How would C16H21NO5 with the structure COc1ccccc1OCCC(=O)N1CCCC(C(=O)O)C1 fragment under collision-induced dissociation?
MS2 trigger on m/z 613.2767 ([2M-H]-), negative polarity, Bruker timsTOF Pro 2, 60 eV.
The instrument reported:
123.0451;999 C7H7O2-|182.0827;809 C9H12NO3-|138.0926;786 C8H12NO-|108.0218;715 C6H4O2-|128.0719;27 C6H10NO2-
